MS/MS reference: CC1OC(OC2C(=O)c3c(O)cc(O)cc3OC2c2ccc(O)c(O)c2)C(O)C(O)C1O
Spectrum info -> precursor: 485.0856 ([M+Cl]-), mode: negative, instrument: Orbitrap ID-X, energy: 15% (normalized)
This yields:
(151.003 8),(285.040 8),(303.050 20),(449.109 100)
